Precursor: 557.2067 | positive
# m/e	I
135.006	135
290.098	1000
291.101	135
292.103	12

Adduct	[2M+Na]+
Neutral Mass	267.1082
Formula	C11H16F3NO3
Precursor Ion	C22H32F6N2NaO6+
Rdbe	3
Groups	carboxylic acid, amide, trifluoromethyl
Smiles	CCCCN(CC(F)(F)F)C(=O)C1CC1C(=O)O
Instrument	Bruker timsTOF Pro 2
Collision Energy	40 eV
Ccs	222.0
